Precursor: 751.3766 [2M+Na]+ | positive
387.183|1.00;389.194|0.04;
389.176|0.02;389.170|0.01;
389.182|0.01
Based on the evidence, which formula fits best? C18H28N4O2S
Key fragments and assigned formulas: 387.183 C18H28N4NaO2S+
MS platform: Bruker timsTOF Pro 2
Which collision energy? 40 eV
Collision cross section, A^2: 268.0
